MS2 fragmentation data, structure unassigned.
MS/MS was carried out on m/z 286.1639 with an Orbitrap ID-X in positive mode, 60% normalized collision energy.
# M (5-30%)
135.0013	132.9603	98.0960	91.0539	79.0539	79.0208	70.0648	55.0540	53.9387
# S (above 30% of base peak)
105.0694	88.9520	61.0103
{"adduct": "[M+Na]+", "formula": "C13H21N5O", "smiles": "Cn1cc(CN2CCC(C(=O)N3CCCC3)C2)nn1"}
